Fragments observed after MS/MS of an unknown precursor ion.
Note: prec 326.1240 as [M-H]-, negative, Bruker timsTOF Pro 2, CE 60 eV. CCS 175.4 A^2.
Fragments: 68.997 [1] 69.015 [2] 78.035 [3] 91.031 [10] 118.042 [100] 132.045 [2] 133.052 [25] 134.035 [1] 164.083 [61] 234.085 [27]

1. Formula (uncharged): C14H16F3N5O
2. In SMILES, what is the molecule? FC(F)(F)CN1CCC(C(=O)Nc2nnc3ccccn23)CC1
3. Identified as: N-{[1,2,4]triazolo[4,3-a]pyridin-3-yl}-1-(2,2,2-trifluoroethyl)piperidine-4-carboxamide
